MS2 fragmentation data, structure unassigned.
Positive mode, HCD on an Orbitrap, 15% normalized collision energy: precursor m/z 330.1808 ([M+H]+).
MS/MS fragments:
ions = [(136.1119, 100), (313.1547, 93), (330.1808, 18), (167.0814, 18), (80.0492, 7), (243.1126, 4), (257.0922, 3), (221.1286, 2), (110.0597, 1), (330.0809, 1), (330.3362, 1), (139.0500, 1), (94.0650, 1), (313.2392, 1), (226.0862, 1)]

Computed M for [M+H]+: 330.1808 - 1.0073 = 329.1735
Formula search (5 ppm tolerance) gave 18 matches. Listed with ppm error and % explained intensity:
C16H25F2N3S -0.6 ppm, 88%
C18H23N3O3 -1.3 ppm, 100%
C11H23N9OS -3.4 ppm, 90%
Consensus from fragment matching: C18H23N3O3 (-1.3 ppm error, RDBE 9).
Working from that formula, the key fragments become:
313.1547 C18H21N2O3+, loss of ammonia (H3N)
257.0922 C14H13N2O3+, loss of C4H11N
243.1126 C14H15N2O2+, loss of C4H9NO
167.0814 C8H11N2O2+, loss of C10H13NO
136.1119 C9H14N+, loss of C9H10N2O3
80.0492 C5H6N+, loss of C13H18N2O3
Fragmentation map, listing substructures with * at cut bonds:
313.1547 *C(=O)c1ccc(OC)c(NC(=O)C(CC(C)C)n2cccc2)c1
257.0922 *C(=O)c1ccc(OC)c(NC(=O)C(*)n2cccc2)c1
243.1126 *CC(C(=O)Nc1cc(*)ccc1OC)n1cccc1
167.0814 *Nc1cc(C(N)=O)ccc1OC
Spectrum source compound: COc1ccc(C(N)=O)cc1NC(=O)C(CC(C)C)n1cccc1, C18H23N3O3.
